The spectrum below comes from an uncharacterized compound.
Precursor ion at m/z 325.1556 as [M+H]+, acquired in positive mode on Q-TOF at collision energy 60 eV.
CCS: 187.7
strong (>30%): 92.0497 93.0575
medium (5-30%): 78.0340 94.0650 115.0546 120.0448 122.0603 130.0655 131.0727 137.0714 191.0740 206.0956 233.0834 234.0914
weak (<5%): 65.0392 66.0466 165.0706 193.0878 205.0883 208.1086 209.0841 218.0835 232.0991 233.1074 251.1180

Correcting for [M+H]+, the parent compound comes out at 325.1556 - 1.0073 = 324.1483 Da.
Exam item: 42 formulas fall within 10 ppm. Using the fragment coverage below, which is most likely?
C19H20N2O3 +2.9 ppm, 97%
C13H21N6O2P +6.1 ppm, 94%
C12H17FN8O2 +7.6 ppm, 97%
Tie-break: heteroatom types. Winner C19H20N2O3 (+2.9 ppm, RDBE 11); runner-up C12H17FN8O2 needs more element kinds.
Explained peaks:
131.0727 C9H9N+, loss of C10H12NO3
130.0655 C9H8N+, loss of C10H13NO3
122.0603 C7H8NO+, loss of C12H13NO2
120.0448 C7H6NO+, loss of C12H15NO2
94.0650 C6H8N+, loss of C13H13NO3
93.0575 C6H7N+, loss of C13H14NO3
92.0497 C6H6N+, loss of C13H15NO3
These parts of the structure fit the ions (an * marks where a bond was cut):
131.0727 *NC1(*)Cc2ccccc2C1
130.0655 *NC1(*)Cc2ccccc2C1
122.0603 *C(=O)c1ccc(C)nc1
120.0448 *C(=O)c1ccc(C)nc1
Thus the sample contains ethyl 2-(6-methylpyridine-3-amido)-2,3-dihydro-1H-indene-2-carboxylate (C19H20N2O3), drawn as CCOC(=O)C1(NC(=O)c2ccc(C)nc2)Cc2ccccc2C1.
